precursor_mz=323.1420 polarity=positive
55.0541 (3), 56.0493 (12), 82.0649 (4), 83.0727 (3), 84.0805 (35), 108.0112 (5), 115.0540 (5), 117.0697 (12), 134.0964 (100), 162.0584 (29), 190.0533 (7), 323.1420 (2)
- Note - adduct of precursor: [M+H]+
- Candidate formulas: C14H24F2N2S2 (-0.5 ppm), C16H22N2O3S (-1.2 ppm), C10H23N6O2PS (+2.0 ppm); 23 CHNOPSFCl formulas within 5 ppm
- Which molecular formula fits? C16H22N2O3S
- Assigned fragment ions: 190.0533 C7H12NO3S+; 162.0584 C6H12NO2S+; 134.0964 C9H12N+; 117.0697 C9H9+; 115.0540 C9H7+; 108.0112 C2H6NO2S+; 84.0805 C5H10N+; 56.0493 C3H6N+
- Report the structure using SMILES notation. CS(=O)(=O)N1CCC(C(=O)NC2(c3ccccc3)CC2)CC1
- Which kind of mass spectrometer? Orbitrap ID-X
- Which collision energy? NCE 15/20/60 merged
